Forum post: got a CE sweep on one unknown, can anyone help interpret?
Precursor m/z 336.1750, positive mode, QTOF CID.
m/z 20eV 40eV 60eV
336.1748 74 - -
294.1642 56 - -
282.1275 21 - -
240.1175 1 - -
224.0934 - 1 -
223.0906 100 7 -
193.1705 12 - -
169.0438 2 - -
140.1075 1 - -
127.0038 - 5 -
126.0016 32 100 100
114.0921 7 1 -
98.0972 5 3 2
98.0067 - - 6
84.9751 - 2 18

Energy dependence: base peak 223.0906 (C11H15N2OS+) at low CE -> 126.0016 (C5H4NOS+) at high CE.
Question: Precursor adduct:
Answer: [M+H]+
Question: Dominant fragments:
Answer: 294.1642 C15H24N3OS+, 282.1275 C13H20N3O2S+, 223.0906 C11H15N2OS+, 193.1705 C12H21N2+, 126.0016 C5H4NOS+
Question: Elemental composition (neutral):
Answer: C17H25N3O2S
Question: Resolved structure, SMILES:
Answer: c1snc(C)c1C(=O)N1CCCC(N(C(C)=O)C2CCC2)CC1
